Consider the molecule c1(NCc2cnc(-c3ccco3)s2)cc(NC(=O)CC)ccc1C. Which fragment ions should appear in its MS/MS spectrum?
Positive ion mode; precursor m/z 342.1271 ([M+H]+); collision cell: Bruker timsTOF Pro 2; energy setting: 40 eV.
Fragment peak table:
[124.022,14] C6H6NS+
[135.092,16] C8H11N2+
[152.017,28] C7H6NOS+
[164.017,100] C8H6NOS+
[191.119,3] C11H15N2O+
